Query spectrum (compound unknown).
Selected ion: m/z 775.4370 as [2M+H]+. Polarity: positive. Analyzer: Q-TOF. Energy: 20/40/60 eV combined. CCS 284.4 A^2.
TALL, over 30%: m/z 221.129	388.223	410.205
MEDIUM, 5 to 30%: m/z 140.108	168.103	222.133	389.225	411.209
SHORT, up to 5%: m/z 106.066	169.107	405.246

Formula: C21H29N3O4
Smiles: CC(NC(=O)C1CCCC1)C(=O)Nc1ccc(CC(=O)N2CCOCC2)cc1
